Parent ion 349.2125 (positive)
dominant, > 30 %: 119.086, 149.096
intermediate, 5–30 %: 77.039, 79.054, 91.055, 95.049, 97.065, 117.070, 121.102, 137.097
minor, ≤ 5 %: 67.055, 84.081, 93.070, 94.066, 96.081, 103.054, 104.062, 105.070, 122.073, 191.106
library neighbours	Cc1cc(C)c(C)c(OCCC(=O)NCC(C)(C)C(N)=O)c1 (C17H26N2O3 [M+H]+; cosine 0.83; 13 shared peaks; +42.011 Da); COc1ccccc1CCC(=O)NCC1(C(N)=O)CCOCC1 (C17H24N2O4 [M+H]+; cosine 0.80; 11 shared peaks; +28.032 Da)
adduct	[M+H]+
neutral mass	348.2049
formula	C19H28N2O4
fragments	149.096 C10H13O+, 137.097 C9H13O+, 119.086 C9H11+, 117.070 C9H9+, 97.065 C6H9O+, 91.055 C7H7+, 79.054 C6H7+, 77.039 C6H5+
diagnostic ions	77.039 = phenyl
groups	amide, benzene ring
smiles	Cc1cc(C)c(C)c(OCCC(=O)NCC2(C(N)=O)CCOCC2)c1
name	4-{[3-(2,3,5-trimethylphenoxy)propanamido]methyl}oxane-4-carboxamide
instrument	Bruker timsTOF Pro 2
collision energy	60 eV
ccs	186.4
